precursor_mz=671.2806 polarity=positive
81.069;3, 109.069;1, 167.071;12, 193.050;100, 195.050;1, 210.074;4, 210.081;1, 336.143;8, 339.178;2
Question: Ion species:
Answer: [2M+H]+
Question: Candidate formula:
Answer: C17H21NO6
Question: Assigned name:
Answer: 4-(8-methoxy-2,3-dihydro-1,4-benzodioxine-6-amido)cyclohexane-1-carboxylic acid
Question: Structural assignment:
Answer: C1COc2c(OC)cc(C(=O)NC3CCC(C(=O)O)CC3)cc2O1
Question: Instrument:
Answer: Bruker timsTOF Pro 2
Question: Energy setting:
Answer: 60 eV
Question: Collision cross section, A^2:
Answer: 253.1
